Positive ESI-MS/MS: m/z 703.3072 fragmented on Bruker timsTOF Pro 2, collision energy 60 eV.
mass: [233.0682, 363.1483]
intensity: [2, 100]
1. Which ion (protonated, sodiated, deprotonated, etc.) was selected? [2M+Na]+
2. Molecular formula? C20H21FN2O2
3. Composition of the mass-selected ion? C40H42F2N4NaO4+
